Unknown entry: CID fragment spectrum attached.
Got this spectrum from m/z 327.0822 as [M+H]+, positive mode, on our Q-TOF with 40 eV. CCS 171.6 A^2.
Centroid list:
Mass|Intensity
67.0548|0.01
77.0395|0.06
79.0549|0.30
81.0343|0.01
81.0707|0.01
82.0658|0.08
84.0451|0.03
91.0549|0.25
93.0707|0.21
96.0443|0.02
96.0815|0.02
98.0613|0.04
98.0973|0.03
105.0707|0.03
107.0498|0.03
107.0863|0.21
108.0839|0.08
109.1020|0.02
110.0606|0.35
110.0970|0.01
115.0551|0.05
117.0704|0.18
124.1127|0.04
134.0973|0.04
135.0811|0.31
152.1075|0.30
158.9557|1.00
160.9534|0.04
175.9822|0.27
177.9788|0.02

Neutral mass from [M+H]+: 327.0822 - 1.0073 = 326.0749 Da.
The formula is C13H19BrN4O (+2.1 ppm, RDBE 6).
Taking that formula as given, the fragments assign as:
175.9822 C4H7BrN3+, loss of C9H13NO
158.9557 C4H4BrN2+, loss of C9H16N2O
152.1075 C9H14NO+, loss of C4H6BrN3
135.0811 C9H11O+, loss of C4H9BrN4
110.0606 C6H8NO+, loss of C7H12BrN3
107.0863 C8H11+, loss of C5H9BrN4O
93.0707 C7H9+, loss of C6H11BrN4O
91.0549 C7H7+, loss of C6H13BrN4O
79.0549 C6H7+, loss of C7H13BrN4O
Substructure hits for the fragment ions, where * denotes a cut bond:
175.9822 *NCc1[nH]ncc1Br
158.9557 *Cc1[nH]ncc1Br
152.1075 *C(=O)C1CC12CCC(N)CC2
135.0811 *C(=O)C1CC12CCC(*)CC2
Output: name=6-amino-N-[(4-bromo-1H-pyrazol-5-yl)methyl]spiro[2.5]octane-1-carboxamide; formula=C13H19BrN4O; smiles=NC1CCC2(CC1)CC2C(=O)NCc1[nH]ncc1Br
